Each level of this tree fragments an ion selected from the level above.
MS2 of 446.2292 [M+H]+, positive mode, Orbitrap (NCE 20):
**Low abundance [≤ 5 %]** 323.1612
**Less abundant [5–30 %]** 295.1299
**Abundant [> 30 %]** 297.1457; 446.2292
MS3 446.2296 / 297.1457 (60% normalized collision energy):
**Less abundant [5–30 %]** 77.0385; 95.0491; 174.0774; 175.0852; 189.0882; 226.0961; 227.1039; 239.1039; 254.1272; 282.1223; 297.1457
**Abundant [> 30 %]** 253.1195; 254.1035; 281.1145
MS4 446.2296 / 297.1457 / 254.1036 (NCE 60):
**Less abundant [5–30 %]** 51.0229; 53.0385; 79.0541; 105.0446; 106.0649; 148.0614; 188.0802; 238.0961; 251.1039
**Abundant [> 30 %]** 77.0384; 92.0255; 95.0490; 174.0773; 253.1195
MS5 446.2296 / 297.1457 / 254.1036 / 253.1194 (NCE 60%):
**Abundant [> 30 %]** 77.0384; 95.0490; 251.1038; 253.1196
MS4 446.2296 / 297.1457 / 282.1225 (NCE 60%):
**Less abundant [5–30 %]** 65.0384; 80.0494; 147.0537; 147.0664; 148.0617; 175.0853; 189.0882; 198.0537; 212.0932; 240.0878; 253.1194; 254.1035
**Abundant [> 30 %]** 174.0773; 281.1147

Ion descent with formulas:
C24H28N7O2+, minus C9H11NO gives C15H17N6O+, minus C2H5N gives C13H12N5O+
C24H28N7O2+, minus C9H11NO gives C15H17N6O+, minus CH3 gives C14H14N6O+
formula	C24H27N7O2
smiles	COc1cccc(Nc2nc(N3CCN(c4ccccc4OC)CC3)nc3c2cnn3C)c1
